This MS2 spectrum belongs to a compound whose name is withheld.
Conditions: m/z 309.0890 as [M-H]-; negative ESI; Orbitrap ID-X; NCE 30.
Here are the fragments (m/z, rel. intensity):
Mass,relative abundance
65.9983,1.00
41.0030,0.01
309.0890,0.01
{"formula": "C17H14N2O4", "smiles": "COc1cc(C(=O)Nc2ccc(Oc3ccccc3)cc2)on1"}
